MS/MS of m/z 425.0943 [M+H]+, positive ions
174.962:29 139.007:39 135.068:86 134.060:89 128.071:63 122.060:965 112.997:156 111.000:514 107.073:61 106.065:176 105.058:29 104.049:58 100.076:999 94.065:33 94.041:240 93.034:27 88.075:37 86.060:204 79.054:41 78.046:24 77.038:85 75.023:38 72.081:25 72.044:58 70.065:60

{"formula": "C19H21ClN2O5S", "precursor_ion": "C19H22ClN2O5S+", "fragments": "122.060 C7H8NO+, 111.000 C6H4Cl+, 106.065 C7H8N+, 100.076 C5H10NO+, 86.060 C4H8NO+", "diagnostic_ions": "100.076 = methylene-morpholinium, 77.038 = phenyl", "smiles": "CN(c1ccc(OCC(=O)N2CCOCC2)cc1)S(=O)(=O)c1ccc(Cl)cc1", "instrument": "Bruker timsTOF Pro 2", "collision_energy": "60 eV", "ccs": "208.4"}
